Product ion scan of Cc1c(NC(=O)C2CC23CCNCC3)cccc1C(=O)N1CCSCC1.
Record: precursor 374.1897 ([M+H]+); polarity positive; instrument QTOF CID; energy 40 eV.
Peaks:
81.070 21 (C6H9+); 93.070 6 (C7H9+); 109.065 45 (C7H9O+); 110.097 13 (C7H12N+); 134.061 100 (C8H8NO+); 138.092 36 (C8H12NO+); 172.112 13 (C12H14N+); 214.124 9 (C14H16NO+); 237.107 21 (C12H17N2OS+); 242.118 54 (C15H16NO2+); 253.134 7 (C16H17N2O+); 271.144 7 (C16H19N2O2+)
